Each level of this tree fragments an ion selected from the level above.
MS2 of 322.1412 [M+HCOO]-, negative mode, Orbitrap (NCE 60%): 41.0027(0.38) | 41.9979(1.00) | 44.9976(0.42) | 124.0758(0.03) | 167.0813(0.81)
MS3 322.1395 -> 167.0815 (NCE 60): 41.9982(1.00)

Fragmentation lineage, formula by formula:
C15H20N3O5- -(C7H9NO3)-> C8H11N2O2-
1. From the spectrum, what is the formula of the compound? C14H19N3O3
2. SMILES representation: NC(=O)C1(NC(=O)c2cc(C3CC3)no2)CCCCC1
